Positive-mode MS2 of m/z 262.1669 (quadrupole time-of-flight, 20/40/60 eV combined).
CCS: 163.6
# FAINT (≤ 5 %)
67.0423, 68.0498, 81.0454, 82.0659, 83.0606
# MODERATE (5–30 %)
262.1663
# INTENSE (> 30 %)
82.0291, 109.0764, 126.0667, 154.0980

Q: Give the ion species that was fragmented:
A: [M+H]+
Q: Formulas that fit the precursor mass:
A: C13H19N5O (+2.5 ppm), C11H24N3O2P (-3.8 ppm), C13H27NS2 (+4.3 ppm), C8H19F4N5 (+7.5 ppm); 7 CHNOPSFCl formulas within 10 ppm
Q: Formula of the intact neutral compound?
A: C13H19N5O
Q: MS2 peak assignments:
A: 154.0980 C7H12N3O+; 126.0667 C5H8N3O+; 109.0764 C6H9N2+
Q: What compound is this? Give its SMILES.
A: CCOc1cc(N(C)C(C)c2cnn(C)c2)ncn1
